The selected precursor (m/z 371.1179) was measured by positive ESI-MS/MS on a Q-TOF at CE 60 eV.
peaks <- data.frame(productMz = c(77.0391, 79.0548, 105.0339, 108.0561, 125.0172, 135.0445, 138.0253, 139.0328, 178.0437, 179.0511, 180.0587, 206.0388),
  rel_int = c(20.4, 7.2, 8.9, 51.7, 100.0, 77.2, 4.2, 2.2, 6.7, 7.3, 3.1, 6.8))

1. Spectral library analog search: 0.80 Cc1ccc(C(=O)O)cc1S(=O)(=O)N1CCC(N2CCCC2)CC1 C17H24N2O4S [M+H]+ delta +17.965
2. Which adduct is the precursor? [M+H]+
3. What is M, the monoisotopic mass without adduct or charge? 370.1100
4. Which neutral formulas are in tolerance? C18H18N4O3S (+1.8 ppm), C16H20F2N4S2 (+2.4 ppm), C8H22ClF2N6O4P (+2.6 ppm), C15H17ClF2N6O (-3.8 ppm); 124 CHNOPSFCl formulas within 10 ppm
5. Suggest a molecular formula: C18H18N4O3S
6. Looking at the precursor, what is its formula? C18H19N4O3S+
7. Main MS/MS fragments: 135.0445 C8H7O2+; 125.0172 C5H5N2S+; 105.0339 C7H5O+; 79.0548 C6H7+; 77.0391 C6H5+
8. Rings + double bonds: 12
9. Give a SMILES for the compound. Cc1nc(-c2cnn(C)c2)sc1C(=O)N(C)Cc1ccc2c(c1)OCO2
